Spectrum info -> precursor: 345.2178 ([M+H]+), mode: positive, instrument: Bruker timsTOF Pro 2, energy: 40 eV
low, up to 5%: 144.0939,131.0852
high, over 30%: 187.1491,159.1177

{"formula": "C20H28N2O3", "fragments": "187.1491 C14H19+; 159.1177 C12H15+; 144.0939 C11H12+; 131.0852 C10H11+", "smiles": "CC(C)(C)c1ccc(C2(C(=O)N3CCOC(C(N)=O)C3)CCC2)cc1"}
